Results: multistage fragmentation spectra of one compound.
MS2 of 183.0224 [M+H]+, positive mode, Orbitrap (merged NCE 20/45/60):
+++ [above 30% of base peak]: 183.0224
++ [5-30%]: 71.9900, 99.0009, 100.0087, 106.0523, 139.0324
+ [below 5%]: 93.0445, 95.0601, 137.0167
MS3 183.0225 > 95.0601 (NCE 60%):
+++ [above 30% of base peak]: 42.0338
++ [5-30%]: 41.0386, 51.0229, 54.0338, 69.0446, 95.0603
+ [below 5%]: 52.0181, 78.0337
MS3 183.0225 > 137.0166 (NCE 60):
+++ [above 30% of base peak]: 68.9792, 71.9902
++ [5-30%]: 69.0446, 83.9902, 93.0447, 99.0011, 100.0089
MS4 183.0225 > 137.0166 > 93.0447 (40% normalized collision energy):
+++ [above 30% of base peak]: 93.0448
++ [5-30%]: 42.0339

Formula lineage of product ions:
C7H7N2O2S+ -(CH2O2)-> C6H5N2S+ -(CS)-> C5H5N2+
What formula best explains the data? C7H6N2O2S
Top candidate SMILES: n12ccnc1sc(C(=O)O)c2C
